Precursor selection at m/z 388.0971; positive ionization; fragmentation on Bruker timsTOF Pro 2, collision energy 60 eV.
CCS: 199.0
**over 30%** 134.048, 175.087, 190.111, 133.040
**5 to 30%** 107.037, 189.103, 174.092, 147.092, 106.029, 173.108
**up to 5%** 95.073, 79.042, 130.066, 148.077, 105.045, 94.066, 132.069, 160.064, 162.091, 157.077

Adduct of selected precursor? [M+H]+. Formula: C18H17N3O5S. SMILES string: CC(C)(C)c1nc2cc(NS(=O)(=O)c3ccc4[nH]c(=O)oc4c3)ccc2o1.
